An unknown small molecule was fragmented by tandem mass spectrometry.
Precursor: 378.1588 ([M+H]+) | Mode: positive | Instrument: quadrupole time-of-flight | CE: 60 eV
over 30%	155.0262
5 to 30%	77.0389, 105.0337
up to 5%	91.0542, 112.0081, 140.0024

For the [M+H]+ case the neutral comes to 378.1588 - 1.0073 = 377.1515 Da.
formula_candidates=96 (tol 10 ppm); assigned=C19H24ClN3O3; error=+2.4 ppm; rdbe=9
Fragment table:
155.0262 C8H8ClO+, loss of C11H17N3O2
105.0337 C7H5O+, loss of C12H20ClN3O2
77.0389 C6H5+, loss of C13H20ClN3O3; phenyl
Matched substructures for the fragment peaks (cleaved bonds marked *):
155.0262 *Cc1ccc(OC)c(Cl)c1
105.0337 *c1ccc(OC)c(*)c1
Candidate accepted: COc1ccc(CN(C)C(=O)c2nn(C)c3c2CC(C)OC3C)cc1Cl, C19H24ClN3O3.
